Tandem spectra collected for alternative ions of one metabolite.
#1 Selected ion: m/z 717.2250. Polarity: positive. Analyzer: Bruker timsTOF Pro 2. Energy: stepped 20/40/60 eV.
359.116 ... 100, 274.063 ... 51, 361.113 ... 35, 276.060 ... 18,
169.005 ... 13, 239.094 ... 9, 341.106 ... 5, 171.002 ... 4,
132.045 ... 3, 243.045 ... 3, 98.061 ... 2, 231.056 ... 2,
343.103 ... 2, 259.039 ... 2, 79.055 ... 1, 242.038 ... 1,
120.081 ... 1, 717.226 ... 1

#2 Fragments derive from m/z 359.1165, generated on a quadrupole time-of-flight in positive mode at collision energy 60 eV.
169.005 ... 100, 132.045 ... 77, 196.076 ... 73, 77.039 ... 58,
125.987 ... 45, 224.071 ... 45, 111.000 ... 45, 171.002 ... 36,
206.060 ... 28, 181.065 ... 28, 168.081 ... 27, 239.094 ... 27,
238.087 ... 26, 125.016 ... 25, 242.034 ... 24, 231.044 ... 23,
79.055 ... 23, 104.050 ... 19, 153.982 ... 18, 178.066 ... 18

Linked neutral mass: 358.1089 from 717.2250 as [2M+H]+, 358.1092 from 359.1165 as [M+H]+
Formula	C19H19ClN2O3
Fragments	from the [M+H]+ precursor, 196.076 C13H10NO+; 169.005 C8H6ClO2+; 132.045 C8H6NO+; 125.987 C6H3ClO+; 77.039 C6H5+
Smiles	c1(CN2CCCC2=O)cccc(NC(=O)c2cc(Cl)ccc2OC)c1
